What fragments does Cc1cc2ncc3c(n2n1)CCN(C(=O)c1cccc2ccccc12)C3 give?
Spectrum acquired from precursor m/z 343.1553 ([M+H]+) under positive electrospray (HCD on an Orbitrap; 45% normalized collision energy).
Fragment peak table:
190.0973 6
172.0867 11 C10H10N3+
160.0867 84 C9H10N3+
155.0489 100 C11H7O+
145.0644 3
